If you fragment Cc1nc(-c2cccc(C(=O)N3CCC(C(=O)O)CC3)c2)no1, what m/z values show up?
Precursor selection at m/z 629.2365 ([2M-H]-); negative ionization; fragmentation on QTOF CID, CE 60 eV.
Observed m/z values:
83.0248:15 C3H3N2O-
172.0513:4 C9H6N3O-
211.0870:3
226.0983:3 C13H12N3O-
228.1142:97 C13H14N3O-
270.1244:22 C15H16N3O2-
272.1044:40 C14H14N3O3-
314.1142:100 C16H16N3O4-
